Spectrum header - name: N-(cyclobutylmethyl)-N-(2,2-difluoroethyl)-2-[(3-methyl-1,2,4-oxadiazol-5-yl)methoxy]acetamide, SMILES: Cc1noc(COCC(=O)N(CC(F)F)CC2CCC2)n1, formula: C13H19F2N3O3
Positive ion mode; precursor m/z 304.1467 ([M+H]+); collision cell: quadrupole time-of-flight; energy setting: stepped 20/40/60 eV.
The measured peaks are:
MZ: [69.0449,74.0403,94.0464,97.0399,127.0508,155.0458,236.0849,304.1475]
h: [0.139,0.045,0.189,0.586,1.000,0.568,0.307,0.420]
annotation: ["C3H5N2+","C3H5FN+","C3H6F2N+","C4H5N2O+",null,"C6H7N2O3+","C8H12F2N3O3+","C13H20F2N3O3+"]
Collision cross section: 166.6
